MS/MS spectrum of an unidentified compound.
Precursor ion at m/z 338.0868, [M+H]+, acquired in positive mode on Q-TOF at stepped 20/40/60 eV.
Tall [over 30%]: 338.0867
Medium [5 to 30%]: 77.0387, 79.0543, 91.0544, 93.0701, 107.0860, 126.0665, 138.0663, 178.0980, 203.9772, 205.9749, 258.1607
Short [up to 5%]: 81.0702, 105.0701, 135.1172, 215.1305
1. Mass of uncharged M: 337.0790
2. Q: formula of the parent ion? C15H21BrN3O+
3. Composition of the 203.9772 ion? C5H7BrN3O+
4. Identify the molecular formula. C15H20BrN3O
5. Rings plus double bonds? 7
6. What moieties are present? aniline nitrogen, aryl bromide
7. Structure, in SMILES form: Cn1ncc(N2CC3CC4CC(C3)CC2C4)c(Br)c1=O
